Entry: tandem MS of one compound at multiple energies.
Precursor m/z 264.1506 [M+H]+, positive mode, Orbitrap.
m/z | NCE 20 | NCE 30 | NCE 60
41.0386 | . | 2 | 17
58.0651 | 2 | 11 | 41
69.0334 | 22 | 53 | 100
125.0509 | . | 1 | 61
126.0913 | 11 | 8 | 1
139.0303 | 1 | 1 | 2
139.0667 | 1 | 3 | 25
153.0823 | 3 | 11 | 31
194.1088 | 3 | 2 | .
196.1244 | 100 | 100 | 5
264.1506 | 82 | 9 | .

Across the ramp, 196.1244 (C10H15FN3+) is the base peak at the low end and 69.0334 (C4H5O+) at the high end.
1. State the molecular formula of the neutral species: C14H18FN3O
2. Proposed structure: O=C(C1CC1)N1CCCN(c2cccc(F)n2)CC1
